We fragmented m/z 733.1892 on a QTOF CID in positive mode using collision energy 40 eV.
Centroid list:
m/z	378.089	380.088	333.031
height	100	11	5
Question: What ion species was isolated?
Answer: [2M+Na]+
Question: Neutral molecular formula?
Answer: C18H17N3O3S
